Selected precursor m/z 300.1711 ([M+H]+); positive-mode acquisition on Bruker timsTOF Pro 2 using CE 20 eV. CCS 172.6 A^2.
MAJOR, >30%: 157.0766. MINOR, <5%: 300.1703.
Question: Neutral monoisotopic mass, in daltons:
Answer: 299.1634
Question: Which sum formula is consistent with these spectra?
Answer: C17H21N3O2
Question: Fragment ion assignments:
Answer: 157.0766 C10H9N2+
Question: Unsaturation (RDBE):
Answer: 9
Question: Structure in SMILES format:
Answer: COC(=O)C1CCCCN1Cc1ccc(-n2cccn2)cc1
